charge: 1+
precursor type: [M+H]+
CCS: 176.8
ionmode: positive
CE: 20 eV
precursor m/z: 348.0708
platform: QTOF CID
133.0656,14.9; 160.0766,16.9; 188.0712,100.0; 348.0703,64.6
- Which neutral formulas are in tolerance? C11H14ClN5O6 (+0.8 ppm), C8H14F5NO8 (-1.3 ppm), C17H14FNO4S (+2.2 ppm), C10H18ClNO10 (+4.6 ppm), C10H6F5N9 (-9.0 ppm); 101 CHNOPSFCl formulas within 10 ppm
- Formula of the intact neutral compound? C17H14FNO4S
- What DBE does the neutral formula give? 11
- In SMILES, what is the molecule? COc1ccc(-c2nc(CS(=O)(=O)c3ccc(F)cc3)co2)cc1
